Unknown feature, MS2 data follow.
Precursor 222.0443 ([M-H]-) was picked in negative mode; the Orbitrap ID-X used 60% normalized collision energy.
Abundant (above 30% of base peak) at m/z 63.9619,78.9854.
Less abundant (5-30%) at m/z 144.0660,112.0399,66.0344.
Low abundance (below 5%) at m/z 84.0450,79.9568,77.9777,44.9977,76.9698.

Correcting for [M-H]-, the parent compound comes out at 222.0443 + 1.0073 = 223.0516 Da.
Within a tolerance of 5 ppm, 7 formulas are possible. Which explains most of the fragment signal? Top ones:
C5H7F2N5O3 -0.5 ppm, 17%
C7H13NO5S +0.6 ppm, 100%
C9H10N3O2P +2.3 ppm, 17%
C6H11FN3O3P -2.8 ppm, 29%
Flag: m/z 63.9619 has no C6H11FN3O3P-derived formula; C7H13NO5S gives O2S-.
The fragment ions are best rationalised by C7H13NO5S (delta +0.6 ppm, RDBE 2).
Reading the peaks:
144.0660 C6H10NO3-, loss of CH2O2S
112.0399 C5H6NO2-, loss of C2H6O3S
78.9854 CH3O2S-, loss of C6H9NO3
66.0344 C4H4N-, loss of C3H8O5S
63.9619 O2S-, loss of C7H12NO3
Bond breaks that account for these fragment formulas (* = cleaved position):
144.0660 *N1CC(OC)CC1C(=O)O
112.0399 *C1CC(C(=O)O)N(*)C1
78.9854 *S(C)(=O)=O
Best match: rac-(2r,4s)-1-methanesulfonyl-4-methoxypyrrolidine-2-carboxylic acid (C7H13NO5S), SMILES COC1CC(C(=O)O)N(S(C)(=O)=O)C1
